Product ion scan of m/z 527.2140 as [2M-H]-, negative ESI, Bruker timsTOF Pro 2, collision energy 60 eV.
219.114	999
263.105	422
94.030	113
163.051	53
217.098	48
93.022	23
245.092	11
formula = C13H16N2O4
fragments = 263.105 C13H15N2O4-, 219.114 C12H15N2O2-, 217.098 C12H13N2O2-, 163.051 C8H7N2O2-, 94.030 C5H4NO-
smiles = CC1CC(C(=O)O)CCN1C(=O)c1cncc(O)c1
